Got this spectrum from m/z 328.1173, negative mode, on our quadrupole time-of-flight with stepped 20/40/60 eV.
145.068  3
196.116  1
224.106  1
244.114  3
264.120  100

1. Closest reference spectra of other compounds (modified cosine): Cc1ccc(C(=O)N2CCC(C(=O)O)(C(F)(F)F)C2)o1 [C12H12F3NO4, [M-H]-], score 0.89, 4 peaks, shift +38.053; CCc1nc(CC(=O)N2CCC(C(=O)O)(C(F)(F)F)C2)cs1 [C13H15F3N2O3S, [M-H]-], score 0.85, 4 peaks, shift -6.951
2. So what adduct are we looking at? [M-H]-
3. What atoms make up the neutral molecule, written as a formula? C16H18F3NO3
4. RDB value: 7
5. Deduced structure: Cc1ccc(C)c(CC(=O)N2CCC(C(=O)O)(C(F)(F)F)C2)c1
